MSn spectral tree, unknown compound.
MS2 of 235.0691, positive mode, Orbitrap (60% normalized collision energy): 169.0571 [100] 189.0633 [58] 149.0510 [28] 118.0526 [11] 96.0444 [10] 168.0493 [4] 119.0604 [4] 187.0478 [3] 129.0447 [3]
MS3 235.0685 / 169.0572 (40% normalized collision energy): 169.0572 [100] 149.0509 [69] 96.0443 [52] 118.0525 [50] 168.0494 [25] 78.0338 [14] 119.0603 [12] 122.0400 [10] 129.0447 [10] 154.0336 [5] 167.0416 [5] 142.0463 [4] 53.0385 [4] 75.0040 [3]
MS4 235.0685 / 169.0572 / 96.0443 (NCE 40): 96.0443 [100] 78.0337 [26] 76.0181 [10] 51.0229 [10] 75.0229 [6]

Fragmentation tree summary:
C9H10F3N2O2+, minus CH3FO2 gives C8H7F2N2+
adduct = [M+H]+
formula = C9H9F3N2O2
smiles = O=C(O)C1CCCn2cc(C(F)(F)F)nc21
